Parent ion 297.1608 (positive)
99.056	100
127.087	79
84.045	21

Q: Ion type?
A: [M+H]+
Q: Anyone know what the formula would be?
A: C18H20N2O2
Q: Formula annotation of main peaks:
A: 127.087 C6H11N2O+; 99.056 C4H7N2O+; 84.045 C4H6NO+
Q: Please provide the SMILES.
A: c1ccc(-c2ccccc2OCCNC(=O)N2CCC2)cc1
Q: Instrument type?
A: Bruker timsTOF Pro 2
Q: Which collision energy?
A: 40 eV
Q: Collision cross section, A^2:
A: 167.7
